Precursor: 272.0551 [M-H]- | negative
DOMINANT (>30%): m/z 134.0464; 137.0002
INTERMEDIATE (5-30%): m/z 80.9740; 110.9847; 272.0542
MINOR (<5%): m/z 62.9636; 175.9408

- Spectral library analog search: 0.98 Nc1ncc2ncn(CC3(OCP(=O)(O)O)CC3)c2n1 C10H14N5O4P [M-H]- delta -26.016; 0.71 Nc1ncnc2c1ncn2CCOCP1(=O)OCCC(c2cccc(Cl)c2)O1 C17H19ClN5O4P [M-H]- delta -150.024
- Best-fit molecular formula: C8H12N5O4P
- Can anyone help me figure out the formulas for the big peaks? 110.9847 CH4O4P-, 80.9740 H2O3P-, 62.9636 O2P-
- Chemical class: Imidazopyrimidines / Purines and purine derivatives
- Name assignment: Adefovir
- Putative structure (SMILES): Nc1ncnc2c1ncn2CCOCP(=O)(O)O
- MS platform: Orbitrap ID-X
- Which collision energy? 30% (normalized)
